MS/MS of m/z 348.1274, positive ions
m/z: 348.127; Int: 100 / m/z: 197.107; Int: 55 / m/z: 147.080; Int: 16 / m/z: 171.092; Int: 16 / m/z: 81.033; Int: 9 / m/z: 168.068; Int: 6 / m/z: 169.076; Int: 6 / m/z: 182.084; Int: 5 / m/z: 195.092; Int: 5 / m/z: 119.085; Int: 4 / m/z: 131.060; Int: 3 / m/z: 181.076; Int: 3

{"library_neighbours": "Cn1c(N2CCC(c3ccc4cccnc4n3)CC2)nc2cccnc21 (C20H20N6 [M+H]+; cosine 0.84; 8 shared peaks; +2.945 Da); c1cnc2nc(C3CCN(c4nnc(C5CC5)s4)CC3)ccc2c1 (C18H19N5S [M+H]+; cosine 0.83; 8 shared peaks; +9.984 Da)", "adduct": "[M+H]+", "formula": "C19H17N5S", "smiles": "c1cnc2nc(C3CCN(c4nc5cnccc5s4)CC3)ccc2c1", "instrument": "Orbitrap ID-X", "collision_energy": "merged NCE 20/30/45/60"}
